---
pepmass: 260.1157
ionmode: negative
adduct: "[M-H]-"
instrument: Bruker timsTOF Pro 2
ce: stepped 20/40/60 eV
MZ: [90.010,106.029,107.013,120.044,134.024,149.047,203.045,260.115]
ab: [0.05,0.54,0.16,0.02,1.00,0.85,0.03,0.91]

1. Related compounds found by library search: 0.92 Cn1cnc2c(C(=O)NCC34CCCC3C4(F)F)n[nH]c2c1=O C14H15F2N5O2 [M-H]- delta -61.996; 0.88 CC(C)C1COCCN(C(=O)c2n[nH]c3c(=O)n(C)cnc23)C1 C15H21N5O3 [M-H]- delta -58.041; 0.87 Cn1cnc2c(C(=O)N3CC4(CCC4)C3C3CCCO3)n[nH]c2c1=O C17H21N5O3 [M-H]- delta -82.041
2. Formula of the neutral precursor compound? C12H15N5O2
3. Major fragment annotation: 149.047 C6H5N4O-
4. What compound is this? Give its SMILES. Cn1cnc2c(C(=O)NC3CC3(C)C)n[nH]c2c1=O
